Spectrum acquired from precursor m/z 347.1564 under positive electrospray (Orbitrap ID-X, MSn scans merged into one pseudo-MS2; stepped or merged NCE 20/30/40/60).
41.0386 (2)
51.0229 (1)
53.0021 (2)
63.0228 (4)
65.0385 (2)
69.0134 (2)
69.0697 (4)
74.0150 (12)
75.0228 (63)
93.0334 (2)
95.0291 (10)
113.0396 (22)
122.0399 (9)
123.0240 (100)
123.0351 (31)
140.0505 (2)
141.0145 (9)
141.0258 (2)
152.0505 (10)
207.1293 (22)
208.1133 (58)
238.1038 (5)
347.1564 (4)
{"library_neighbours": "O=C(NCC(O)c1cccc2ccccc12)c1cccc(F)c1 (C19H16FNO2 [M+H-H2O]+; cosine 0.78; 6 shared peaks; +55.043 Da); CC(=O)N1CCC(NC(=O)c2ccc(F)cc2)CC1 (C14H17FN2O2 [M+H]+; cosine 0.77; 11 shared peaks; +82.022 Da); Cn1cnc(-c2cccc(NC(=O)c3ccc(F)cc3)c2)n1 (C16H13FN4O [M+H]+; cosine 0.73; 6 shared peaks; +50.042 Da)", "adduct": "[M+H]+", "formula": "C19H20F2N2O2", "precursor_ion": "C19H21F2N2O2+", "fragments": "208.1133 C12H15FNO+, 207.1293 C12H16FN2+, 123.0240 C7H4FO+, 75.0228 C6H3+, 74.0150 C6H2+", "smiles": "CC(C)(CNC(=O)c1ccccc1F)CNC(=O)c1ccccc1F"}
